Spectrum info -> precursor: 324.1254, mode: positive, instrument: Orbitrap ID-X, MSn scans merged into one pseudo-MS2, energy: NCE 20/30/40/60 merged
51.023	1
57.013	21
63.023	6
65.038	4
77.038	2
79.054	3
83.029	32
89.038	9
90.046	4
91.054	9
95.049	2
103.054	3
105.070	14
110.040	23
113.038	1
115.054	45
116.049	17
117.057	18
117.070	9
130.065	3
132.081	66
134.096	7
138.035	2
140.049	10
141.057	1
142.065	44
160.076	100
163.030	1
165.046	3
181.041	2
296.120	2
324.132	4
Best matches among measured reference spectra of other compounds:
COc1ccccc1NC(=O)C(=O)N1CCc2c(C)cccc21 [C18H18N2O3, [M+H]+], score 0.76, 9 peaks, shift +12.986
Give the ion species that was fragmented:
[M+H]+
Monoisotopic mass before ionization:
323.1182
Possible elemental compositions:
C13H19F2NO6 (+0.2 ppm), C17H14FN5O (-0.4 ppm), C8H20ClF2N5O4 (+2.9 ppm); 23 CHNOPSFCl formulas within 5 ppm
Which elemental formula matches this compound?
C17H14FN5O
Interpreted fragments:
160.076 C10H10NO+, 132.081 C9H10N+, 115.054 C9H7+
Which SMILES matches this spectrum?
O=C(c1nnn(-c2ccc(F)cc2)n1)N1CCc2ccccc2C1
